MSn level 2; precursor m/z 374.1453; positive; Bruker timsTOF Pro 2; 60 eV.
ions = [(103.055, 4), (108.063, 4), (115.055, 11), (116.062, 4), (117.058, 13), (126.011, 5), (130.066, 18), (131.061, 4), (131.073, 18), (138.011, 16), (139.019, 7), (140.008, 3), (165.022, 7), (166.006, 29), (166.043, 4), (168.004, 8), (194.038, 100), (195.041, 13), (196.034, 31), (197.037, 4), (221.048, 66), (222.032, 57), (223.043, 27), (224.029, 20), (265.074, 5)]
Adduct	[M+H]+
Neutral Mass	373.1369
Formula	C17H22ClF2N3O2
Groups	amide, lactam, tertiary amine, benzene ring, aryl chloride
Smiles	CCN(CCNC(=O)c1cc(N2CCCC2=O)ccc1Cl)CC(F)F
